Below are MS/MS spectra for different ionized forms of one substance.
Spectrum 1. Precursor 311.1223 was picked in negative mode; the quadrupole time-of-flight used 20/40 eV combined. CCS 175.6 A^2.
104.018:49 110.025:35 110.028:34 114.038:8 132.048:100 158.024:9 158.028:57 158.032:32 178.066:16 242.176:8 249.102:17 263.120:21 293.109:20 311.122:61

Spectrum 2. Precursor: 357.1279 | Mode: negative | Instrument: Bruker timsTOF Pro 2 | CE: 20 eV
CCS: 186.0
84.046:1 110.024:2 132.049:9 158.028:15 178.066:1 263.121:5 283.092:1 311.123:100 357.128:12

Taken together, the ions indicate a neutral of 312.1296 from 311.1223 as [M-H]-; 312.1297 from 357.1279 as [M+HCOO]-.
Provide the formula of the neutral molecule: C15H21FN2O2S. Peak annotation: from the [M-H]- precursor, 263.120 C14H16FN2O2-, 158.028 C6H8NO2S-, 132.048 C5H10NOS-, 110.025 C5H4NO2-, 104.018 C3H6NOS-. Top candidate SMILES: O=C(NCCCc1cccc(F)c1)NCC1(O)CCSC1.
